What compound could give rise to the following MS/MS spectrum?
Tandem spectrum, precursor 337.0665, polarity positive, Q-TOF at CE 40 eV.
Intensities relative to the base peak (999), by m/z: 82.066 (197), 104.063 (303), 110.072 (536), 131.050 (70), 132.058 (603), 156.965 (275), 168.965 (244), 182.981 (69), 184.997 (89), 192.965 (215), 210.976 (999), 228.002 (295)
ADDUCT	[M+H]+
FORMULA	C14H17BrN4O
SMILES	CCc1ccc(Br)cc1C(=O)NC(C)(C)c1c[nH]nn1
